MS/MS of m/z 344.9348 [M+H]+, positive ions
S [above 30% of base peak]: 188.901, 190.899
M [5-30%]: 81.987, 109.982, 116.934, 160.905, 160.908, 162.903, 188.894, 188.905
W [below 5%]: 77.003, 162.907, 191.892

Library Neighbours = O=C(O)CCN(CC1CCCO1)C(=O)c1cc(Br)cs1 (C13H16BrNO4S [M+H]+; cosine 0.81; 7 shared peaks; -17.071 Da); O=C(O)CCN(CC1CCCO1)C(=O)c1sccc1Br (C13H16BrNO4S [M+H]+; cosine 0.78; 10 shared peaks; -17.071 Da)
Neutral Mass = 343.9289
Formula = C11H9BrN2O2S2
Smiles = s1ccc(Br)c1C(=O)Nc1nc2c(s1)COCC2
Instrument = Bruker timsTOF Pro 2
Collision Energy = 60 eV
Ccs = 163.3
